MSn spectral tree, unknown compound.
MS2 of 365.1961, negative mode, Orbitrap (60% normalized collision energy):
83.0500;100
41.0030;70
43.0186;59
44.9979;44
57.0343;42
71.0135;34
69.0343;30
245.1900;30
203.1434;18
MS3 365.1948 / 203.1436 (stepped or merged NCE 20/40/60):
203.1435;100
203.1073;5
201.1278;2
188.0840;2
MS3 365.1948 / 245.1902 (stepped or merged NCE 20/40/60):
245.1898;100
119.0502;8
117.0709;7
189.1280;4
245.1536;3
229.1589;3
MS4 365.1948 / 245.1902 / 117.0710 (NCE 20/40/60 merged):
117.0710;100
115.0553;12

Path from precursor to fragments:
C20H29O6-, minus C6H10O5 gives C14H19O-
C20H29O6-, minus C3H4O5 gives C17H25O-, minus C8H16O gives C9H9-
adduct: [M-H]-
formula: C20H30O6
smiles: CC1CCC2(C)C(CC(O)C(O)C23CO3)C1(C)CCC1=CC(O)OC1=O
name: challenge-230
